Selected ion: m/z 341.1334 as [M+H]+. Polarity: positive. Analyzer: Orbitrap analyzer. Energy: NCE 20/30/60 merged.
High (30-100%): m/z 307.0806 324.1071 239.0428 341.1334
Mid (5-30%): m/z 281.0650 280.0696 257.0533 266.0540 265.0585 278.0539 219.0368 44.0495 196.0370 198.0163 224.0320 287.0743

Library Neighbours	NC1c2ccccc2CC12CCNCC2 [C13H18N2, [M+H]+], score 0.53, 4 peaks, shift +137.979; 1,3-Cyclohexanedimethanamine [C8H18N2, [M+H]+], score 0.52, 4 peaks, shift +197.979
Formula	C14H15F3N6O
Fragments	324.1071 C14H13F3N5O+; 307.0806 C14H10F3N4O+; 287.0743 C14H9F2N4O+; 281.0650 C12H8F3N4O+; 280.0696 C13H9F3N3O+; 278.0539 C13H7F3N3O+; 266.0540 C12H7F3N3O+; 44.0495 C2H6N+
Smiles	NCCNc1ncc(C(N)=O)c(Nc2cccc(C(F)(F)F)c2)n1
Name	Syk Inhibitor II
